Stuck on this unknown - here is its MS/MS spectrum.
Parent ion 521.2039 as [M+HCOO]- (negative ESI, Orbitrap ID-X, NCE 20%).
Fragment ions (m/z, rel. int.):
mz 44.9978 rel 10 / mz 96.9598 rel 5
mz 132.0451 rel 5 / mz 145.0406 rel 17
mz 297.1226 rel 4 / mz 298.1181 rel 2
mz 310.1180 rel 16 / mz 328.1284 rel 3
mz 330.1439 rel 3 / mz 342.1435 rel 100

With [M+HCOO]- as the ion type, we get M = 521.2039 - 44.9982 = 476.2057.
115 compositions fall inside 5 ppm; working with C26H28N4O5 (-0.6 ppm; RDBE 15).
Top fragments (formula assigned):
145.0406 C8H5N2O-, loss of C19H24N2O6
132.0451 C8H6NO-, loss of C19H23N3O6
44.9978 CHO2-, loss of C26H28N4O5
Cleavage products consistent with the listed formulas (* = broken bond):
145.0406 *n1cnc2ccccc2c1=O
Classification: Amino acids, peptides, and analogues
Formula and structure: C26H28N4O5; COC(=O)C(CC1(O)c2ccccc2N2C(=O)C(CC(C)C)NC21)n1cnc2ccccc2c1=O
